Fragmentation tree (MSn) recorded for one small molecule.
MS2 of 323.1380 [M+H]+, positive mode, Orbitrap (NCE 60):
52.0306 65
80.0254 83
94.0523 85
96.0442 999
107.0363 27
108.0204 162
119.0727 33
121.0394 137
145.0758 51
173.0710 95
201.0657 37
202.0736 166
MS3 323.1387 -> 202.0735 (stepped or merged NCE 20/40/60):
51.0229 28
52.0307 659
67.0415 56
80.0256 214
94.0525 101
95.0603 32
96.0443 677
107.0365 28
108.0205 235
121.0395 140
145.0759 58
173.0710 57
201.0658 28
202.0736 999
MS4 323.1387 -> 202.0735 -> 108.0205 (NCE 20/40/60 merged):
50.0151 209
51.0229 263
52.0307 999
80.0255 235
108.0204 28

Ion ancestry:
C19H19N2O3+ -(C8H9O)-> C11H10N2O2+ -(C5H6N2)-> C6H4O2+
formula: C19H18N2O3
smiles: Cc1ccc(C)c(OCc2ccc(C(=O)Nc3ccncc3)o2)c1
